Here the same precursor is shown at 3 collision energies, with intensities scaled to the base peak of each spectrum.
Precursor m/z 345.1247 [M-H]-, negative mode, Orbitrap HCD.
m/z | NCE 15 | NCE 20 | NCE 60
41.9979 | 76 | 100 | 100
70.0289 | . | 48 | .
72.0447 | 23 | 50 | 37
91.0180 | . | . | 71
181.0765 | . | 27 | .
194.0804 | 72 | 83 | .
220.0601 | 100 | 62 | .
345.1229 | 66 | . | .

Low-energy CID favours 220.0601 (C11H10NO4-), whereas high-energy CID favours 41.9979 (CNO-).
FORMULA	C18H19FN2O4
SMILES	C(C)(O)(CNC(=O)NCc1ccc(F)cc1)c1ccc2c(c1)OCO2
